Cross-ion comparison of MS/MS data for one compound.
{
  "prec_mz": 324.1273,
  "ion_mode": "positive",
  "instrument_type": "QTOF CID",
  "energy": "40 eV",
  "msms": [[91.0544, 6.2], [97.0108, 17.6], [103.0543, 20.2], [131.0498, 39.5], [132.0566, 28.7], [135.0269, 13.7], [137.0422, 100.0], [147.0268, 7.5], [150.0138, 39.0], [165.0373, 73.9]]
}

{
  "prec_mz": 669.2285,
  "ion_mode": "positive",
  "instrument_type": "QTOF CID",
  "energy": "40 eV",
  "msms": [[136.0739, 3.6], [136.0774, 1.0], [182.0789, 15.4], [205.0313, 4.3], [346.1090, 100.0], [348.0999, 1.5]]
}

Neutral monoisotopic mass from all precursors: 323.1200 from 324.1273 as [M+H]+, 323.1196 from 669.2285 as [2M+Na]+.
Composition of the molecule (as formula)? C16H21NO4S. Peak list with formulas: from the [M+H]+ precursor, 165.0373 C9H9OS+; 150.0138 C8H6OS+; 137.0422 C8H9S+; 135.0269 C8H7S+; 97.0108 C5H5S+. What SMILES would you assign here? Cc1ccsc1C1CC1C(=O)N(CC(=O)O)C1CCOCC1.
